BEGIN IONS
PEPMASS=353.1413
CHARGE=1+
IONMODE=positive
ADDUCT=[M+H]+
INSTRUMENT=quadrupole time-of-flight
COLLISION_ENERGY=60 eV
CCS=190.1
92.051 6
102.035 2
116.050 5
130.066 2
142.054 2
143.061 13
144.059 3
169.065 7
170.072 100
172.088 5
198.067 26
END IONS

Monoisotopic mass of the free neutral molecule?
352.1336
Top-ranked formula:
C19H17FN4O2
Annotation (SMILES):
O=C(Nc1cccc(OCCF)c1)c1ccc(Nc2ncccn2)cc1
Which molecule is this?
N-[3-(2-fluoroethoxy)phenyl]-4-[(pyrimidin-2-yl)amino]benzamide
